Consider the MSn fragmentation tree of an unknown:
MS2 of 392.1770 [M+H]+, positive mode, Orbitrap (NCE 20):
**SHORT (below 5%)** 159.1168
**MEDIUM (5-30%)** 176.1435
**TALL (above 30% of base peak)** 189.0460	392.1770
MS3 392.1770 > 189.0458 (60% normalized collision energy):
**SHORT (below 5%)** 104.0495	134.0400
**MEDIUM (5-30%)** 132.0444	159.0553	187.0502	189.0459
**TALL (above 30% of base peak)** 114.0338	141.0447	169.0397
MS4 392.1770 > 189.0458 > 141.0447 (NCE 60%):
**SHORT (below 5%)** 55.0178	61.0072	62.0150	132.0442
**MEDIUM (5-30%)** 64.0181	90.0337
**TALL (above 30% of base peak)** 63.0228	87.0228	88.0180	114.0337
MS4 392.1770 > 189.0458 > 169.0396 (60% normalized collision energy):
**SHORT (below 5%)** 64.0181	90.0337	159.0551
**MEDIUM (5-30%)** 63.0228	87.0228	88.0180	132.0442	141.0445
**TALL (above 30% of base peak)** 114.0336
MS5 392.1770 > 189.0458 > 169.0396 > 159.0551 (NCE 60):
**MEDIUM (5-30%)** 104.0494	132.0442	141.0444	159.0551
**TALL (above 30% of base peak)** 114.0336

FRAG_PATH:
C23H23FN3O2+ -(C13H17NO)-> C10H6FN2O+ -(CHFO)-> C9H5N2+
C23H23FN3O2+ -(C13H17NO)-> C10H6FN2O+ -(FH)-> C10H5N2O+
Molecular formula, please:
C23H22FN3O2
Which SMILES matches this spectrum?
O=C(NCC1(c2ccccc2)CCCC1)C(=O)Nc1cnc2c(F)cccc2c1
